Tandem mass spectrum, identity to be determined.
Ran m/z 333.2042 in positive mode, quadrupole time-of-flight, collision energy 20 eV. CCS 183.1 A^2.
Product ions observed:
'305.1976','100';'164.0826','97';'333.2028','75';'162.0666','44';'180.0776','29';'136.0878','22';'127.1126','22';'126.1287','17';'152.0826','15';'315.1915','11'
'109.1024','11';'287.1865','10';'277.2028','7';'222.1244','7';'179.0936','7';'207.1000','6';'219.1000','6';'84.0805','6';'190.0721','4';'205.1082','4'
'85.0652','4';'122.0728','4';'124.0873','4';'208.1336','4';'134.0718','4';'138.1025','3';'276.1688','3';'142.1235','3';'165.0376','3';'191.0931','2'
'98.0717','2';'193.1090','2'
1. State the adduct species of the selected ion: [M+H]+
2. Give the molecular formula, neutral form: C16H24N6O2
3. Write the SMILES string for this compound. Cc1c(C(=O)N2CCCC2(C)CCCO)nnn1-c1ccn(C)n1
